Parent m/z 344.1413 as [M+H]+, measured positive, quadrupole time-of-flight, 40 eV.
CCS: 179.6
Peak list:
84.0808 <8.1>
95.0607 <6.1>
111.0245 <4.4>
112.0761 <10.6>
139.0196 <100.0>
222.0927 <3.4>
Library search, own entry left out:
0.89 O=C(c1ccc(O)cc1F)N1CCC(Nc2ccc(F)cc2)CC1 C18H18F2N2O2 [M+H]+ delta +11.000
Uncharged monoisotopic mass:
343.1332
What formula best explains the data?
C18H18FN3O3
Name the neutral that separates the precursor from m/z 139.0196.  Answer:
C11H15N3O
Can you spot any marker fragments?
84.0808 = tetrahydropyridinium (piperidine type)
Annotated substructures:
amide; phenol; benzene ring; pyridine; piperidine; aryl fluoride
Structure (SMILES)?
O=C(Nc1ccccn1)C1CCCN(C(=O)c2ccc(O)c(F)c2)C1
